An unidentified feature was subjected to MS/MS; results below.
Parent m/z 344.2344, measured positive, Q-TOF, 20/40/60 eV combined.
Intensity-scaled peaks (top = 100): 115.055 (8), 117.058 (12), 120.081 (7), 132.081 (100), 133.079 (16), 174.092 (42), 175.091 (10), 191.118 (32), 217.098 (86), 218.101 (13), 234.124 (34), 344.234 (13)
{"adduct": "[M+H]+", "neutral_mass": "343.2260", "precursor_ion": "C20H30N3O2+", "fragments": "234.124 C12H16N3O2+; 217.098 C12H13N2O2+; 191.118 C11H15N2O+; 174.092 C11H12NO+; 132.081 C9H10N+; 120.081 C8H10N+; 117.058 C8H7N+; 115.055 C9H7+", "formula": "C20H29N3O2", "rdbe": "8", "groups": "amide; urea; benzene ring; long alkyl chain", "name": "N-cyclooctyl-5-acetamido-1,2,3,4-tetrahydroisoquinoline-2-carboxamide", "smiles": "C1(NC(=O)N2CCc3c(cccc3NC(C)=O)C2)CCCCCCC1"}
